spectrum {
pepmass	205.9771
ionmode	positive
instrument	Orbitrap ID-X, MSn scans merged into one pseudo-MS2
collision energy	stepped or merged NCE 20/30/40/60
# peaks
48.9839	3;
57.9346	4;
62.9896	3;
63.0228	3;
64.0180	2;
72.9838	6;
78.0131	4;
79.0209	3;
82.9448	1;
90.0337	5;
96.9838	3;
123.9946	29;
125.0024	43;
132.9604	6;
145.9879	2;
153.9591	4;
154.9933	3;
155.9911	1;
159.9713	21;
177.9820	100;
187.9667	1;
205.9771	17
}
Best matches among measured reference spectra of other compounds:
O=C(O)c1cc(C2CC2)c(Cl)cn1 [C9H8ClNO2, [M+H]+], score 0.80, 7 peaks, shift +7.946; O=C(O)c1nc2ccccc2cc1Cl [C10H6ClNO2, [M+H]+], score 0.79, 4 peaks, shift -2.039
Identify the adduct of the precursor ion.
[M+H]+
Possible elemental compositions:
C7H5Cl2NO2 (+0.4 ppm), C6H5ClNO3P (+1.3 ppm), C5HClFN3O3 (+3.8 ppm)
Which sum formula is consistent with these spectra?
C7H5Cl2NO2
Main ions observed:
177.9820 C6H6Cl2NO+, 159.9713 C6H4Cl2N+, 125.0024 C6H4ClN+, 123.9946 C6H3ClN+, 90.0337 C6H4N+
In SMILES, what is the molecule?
O=C(O)Cc1ncc(Cl)cc1Cl
